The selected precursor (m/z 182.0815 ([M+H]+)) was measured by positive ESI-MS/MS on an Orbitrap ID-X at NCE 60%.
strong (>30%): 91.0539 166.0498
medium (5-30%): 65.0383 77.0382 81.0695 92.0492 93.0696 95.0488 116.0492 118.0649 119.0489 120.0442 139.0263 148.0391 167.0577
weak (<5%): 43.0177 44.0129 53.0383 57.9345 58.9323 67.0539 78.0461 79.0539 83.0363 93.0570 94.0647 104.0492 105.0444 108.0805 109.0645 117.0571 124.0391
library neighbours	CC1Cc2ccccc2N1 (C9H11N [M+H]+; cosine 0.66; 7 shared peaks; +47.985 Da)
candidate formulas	C9H11NO3 (+1.8 ppm), C7H13F2NS (+3.0 ppm), C6H12FNO4 (-4.5 ppm)
formula	C9H11NO3
smiles	CC(C)c1cc(C(=O)O)cc(=O)[nH]1
